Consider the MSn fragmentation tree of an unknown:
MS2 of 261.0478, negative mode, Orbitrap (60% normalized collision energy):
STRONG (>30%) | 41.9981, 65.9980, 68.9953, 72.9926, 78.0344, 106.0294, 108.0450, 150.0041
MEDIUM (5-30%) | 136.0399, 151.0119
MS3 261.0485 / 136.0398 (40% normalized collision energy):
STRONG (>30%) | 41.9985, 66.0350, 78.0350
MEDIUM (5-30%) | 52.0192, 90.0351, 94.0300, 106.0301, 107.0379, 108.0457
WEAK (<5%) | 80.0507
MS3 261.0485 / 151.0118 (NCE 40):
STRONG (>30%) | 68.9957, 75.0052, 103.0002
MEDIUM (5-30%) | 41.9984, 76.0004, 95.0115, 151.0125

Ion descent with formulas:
C10H8F3N2O3-, minus C3H7FO3 gives C7HF2N2-
Adduct	[M-H]-
Formula	C10H9F3N2O3
Smiles	O=C(Nc1cc(C(F)(F)F)no1)C1C2COCC21
